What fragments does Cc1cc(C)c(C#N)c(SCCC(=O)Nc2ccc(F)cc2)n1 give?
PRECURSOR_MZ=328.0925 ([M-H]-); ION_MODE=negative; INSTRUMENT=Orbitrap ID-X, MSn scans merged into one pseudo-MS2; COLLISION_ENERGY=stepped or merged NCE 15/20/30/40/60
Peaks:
57.9756=39; 65.0145=3; 89.0145=3; 105.0459=3; 129.0459=12 C8H5N2-; 163.0333=100 C8H7N2S-
